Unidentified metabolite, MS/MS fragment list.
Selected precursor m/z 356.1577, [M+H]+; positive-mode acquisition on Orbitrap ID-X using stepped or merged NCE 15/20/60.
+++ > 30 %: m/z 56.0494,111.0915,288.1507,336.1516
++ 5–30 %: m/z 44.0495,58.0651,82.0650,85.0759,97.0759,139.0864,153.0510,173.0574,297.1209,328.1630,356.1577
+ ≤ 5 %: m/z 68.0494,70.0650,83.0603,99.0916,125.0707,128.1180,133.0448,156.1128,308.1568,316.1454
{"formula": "C17H20F3N3O2", "groups": "amide; lactam; tertiary amine; benzene ring; piperazine; trifluoromethyl", "smiles": "O=C1CN(C2CN(C(=O)CCc3ccc(C(F)(F)F)cc3)C2)CCN1"}
